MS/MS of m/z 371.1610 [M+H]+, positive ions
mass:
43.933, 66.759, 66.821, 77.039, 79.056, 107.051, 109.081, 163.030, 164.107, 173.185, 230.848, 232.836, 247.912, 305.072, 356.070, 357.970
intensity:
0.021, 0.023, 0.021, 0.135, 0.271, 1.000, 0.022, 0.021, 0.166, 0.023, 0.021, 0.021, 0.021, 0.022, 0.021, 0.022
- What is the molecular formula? C20H22N2O5
- Determine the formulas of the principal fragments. 107.051 C7H7O+; 79.056 C6H7+; 77.039 C6H5+
- SMILES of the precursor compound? CCN(CC(=O)Nc1ccc2c(c1)OCCO2)C(=O)COc1ccccc1
- Which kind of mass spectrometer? Bruker timsTOF Pro 2
- CE: 40 eV
- CCS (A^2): 271.9
